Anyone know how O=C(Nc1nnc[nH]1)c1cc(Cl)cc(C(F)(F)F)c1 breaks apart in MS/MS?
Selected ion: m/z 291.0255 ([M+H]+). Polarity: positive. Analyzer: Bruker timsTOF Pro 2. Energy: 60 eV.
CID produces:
m/z	Int.	annotation
128.9910	4
143.0107	6	C7H2F3+
144.0189	19
158.9817	4
170.0222	4	C8H3F3N+
178.9877	100	C7H3ClF3+
204.9907	4
